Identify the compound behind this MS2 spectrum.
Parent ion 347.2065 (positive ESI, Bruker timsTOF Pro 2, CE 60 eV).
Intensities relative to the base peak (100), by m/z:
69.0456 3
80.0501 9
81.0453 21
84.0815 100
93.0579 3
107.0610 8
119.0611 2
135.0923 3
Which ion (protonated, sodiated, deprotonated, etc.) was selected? [M+H]+
Computed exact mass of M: 346.1980
Best-matching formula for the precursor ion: C16H26F3N4O+
Which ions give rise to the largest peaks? 84.0815 C5H10N+
The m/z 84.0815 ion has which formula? C5H10N+
From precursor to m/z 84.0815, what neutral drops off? C11H16F3N3O
Do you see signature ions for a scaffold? 84.0815 = tetrahydropyridinium (piperidine type)
Formula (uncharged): C16H25F3N4O
How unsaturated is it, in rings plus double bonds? 5
What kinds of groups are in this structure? urea, piperidine, pyrazole, trifluoromethyl
Propose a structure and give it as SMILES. CC(C)(C)CC(NC(=O)N1CCCCC1c1cn[nH]c1)C(F)(F)F
